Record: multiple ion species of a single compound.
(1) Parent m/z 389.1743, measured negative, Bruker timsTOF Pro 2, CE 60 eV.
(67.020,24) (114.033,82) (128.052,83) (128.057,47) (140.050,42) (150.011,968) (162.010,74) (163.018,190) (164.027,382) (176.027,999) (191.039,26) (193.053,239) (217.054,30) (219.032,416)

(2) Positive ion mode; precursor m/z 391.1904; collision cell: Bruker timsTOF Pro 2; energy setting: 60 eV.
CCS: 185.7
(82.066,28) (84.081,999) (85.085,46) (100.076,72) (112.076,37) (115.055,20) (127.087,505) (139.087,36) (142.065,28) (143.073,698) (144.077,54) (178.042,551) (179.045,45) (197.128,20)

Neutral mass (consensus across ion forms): 390.1816 from 389.1743 as [M-H]-, 390.1831 from 391.1904 as [M+H]+
What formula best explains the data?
C20H27ClN4O2
Fragment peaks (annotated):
from the [M+H]+ precursor, 178.042 C10H9ClN+; 143.073 C10H9N+; 127.087 C6H11N2O+; 100.076 C5H10NO+; 84.081 C5H10N+
What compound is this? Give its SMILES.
O=C(NCCc1c[nH]c2cc(Cl)ccc12)N1CCCC1CN1CCOCC1
